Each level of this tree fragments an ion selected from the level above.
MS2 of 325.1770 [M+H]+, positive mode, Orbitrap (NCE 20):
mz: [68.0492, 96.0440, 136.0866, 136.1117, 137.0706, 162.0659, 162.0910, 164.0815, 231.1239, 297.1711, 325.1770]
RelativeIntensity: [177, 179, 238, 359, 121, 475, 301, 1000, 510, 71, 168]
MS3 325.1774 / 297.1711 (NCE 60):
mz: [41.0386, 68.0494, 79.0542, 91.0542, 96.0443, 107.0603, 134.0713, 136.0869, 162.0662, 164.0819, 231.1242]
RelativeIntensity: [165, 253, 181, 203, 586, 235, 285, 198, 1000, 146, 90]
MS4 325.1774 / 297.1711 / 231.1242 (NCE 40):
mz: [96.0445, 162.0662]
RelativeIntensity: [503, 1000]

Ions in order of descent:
C17H21N6O+, minus N2 gives C17H21N4O+, minus C5H6 gives C12H15N4O+
{"formula": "C17H20N6O", "smiles": "n1(-c2cnn(C)c2)nnc(C(=O)N2CC3C4C=CC(C4)C3C2)c1C"}
